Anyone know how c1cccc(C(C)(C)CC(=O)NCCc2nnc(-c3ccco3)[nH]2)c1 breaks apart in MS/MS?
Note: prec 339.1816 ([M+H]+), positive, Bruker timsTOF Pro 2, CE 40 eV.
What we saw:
- above 30% of base peak: 91.055 119.086 [C9H11+] 162.067 [C8H8N3O+] 179.093 [C8H11N4O+]
- 5-30%: 134.072 [C7H8N3+] 150.067 [C7H8N3O+]
Collision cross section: 178.2
